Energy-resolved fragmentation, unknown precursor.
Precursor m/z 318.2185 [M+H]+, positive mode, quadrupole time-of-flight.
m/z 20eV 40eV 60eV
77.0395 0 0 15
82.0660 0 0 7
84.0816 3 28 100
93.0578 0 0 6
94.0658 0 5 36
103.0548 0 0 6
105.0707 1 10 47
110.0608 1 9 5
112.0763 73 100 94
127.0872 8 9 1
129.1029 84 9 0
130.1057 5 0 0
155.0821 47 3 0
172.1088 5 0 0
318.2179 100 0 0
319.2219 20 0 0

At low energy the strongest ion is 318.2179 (C18H28N3O2+), but at high energy 84.0816 (C5H10N+) outgrows it.
Write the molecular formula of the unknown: C18H27N3O2. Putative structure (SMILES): Cc1cccc(C(C)(C)CNC(=O)N2CCC(C(N)=O)CC2)c1.
